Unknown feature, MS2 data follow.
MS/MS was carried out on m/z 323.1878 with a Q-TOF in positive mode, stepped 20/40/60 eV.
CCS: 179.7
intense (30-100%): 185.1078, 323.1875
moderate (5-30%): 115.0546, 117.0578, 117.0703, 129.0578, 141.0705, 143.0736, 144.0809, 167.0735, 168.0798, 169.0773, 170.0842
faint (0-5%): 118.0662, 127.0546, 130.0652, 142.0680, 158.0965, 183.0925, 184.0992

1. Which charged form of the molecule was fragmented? [M+H]+
2. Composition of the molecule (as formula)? C19H22N4O
3. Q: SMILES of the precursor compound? Cc1cc(C)n(-c2ccccc2CNC(=O)C2(C#N)CCCC2)n1
